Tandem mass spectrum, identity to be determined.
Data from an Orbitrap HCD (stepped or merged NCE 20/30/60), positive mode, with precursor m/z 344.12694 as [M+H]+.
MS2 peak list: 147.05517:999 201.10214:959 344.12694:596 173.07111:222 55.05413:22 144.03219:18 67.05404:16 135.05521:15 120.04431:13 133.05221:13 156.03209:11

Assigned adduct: [M+H]+. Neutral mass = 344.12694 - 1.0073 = 343.1197 Da.
Mass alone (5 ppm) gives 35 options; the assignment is C17H18ClN5O, error -0.9 ppm, RDBE 11.
Reading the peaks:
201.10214 C12H13N2O+, loss of C5H6ClN3
173.07111 C10H9N2O+, loss of C7H10ClN3
147.05517 C8H7N2O+, loss of C9H12ClN3
Record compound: N-[1-(1,3-benzoxazol-2-yl)piperidin-4-yl]-5-chloro-N-methylpyrimidin-2-amine [C17H18ClN5O] CN(c1ncc(Cl)cn1)C1CCN(c2nc3ccccc3o2)CC1
